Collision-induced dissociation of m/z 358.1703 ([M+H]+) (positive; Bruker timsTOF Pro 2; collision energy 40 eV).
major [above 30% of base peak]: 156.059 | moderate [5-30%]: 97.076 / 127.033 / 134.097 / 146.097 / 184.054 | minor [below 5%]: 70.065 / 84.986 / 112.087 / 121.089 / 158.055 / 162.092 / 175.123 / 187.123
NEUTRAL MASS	357.1623
PRECURSOR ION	C18H24N5OS+
FORMULA	C18H23N5OS
SMILES	CCCc1nnc(SCC(=O)N(CCC#N)c2cc(C)cc(C)c2)[nH]1
